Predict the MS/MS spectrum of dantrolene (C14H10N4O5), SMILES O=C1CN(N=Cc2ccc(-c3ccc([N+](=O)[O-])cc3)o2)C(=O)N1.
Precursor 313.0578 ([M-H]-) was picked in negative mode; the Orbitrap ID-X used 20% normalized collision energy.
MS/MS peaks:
strong (>30%): 313.057 270.051 245.057 228.041 41.998
medium (5-30%): 214.051 200.035 155.026
